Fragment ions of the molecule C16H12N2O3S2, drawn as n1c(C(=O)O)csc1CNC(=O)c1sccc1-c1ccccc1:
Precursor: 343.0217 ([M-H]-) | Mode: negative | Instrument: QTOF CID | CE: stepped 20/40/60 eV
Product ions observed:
(70.9834,2%)
(71.9922,8%)
(111.0028,8%)
(133.0122,11%)
(159.0279,21%)
(166.0661,19%)
(226.0327,5%)
(237.0481,3%)
(239.0659,16%)
(258.0050,22%)
(265.0449,43%)
(271.0369,7%)
(299.0322,100%)
